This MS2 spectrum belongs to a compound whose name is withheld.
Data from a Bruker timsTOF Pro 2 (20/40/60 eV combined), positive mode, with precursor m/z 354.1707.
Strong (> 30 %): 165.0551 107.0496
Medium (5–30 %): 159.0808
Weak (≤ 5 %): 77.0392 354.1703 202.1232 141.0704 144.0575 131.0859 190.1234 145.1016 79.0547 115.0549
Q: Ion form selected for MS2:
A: [M+H]+
Q: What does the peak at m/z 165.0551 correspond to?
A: C9H9O3+
Q: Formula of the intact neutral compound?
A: C21H23NO4
Q: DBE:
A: 11
Q: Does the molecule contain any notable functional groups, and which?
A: carboxylic acid, amide, benzene ring
Q: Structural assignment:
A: Cc1ccccc1C1CC1C(=O)N(C)Cc1ccc(OCC(=O)O)cc1
